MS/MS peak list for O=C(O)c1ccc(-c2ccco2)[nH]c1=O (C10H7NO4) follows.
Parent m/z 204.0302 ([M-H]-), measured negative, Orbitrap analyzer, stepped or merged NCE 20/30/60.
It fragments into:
41.0028[37] / 64.0187[42] (C4H2N-) / 67.0184[69] (C4H3O-) / 90.0343[20] / 92.0137[26] (C5H2NO-) / 104.0500[64] / 131.0370[352] (C8H5NO-) / 132.0449[825] (C8H6NO-) / 158.0241[32] (C9H4NO2-) / 160.0396[999] (C9H6NO2-) / 204.0293[473] (C10H6NO4-).
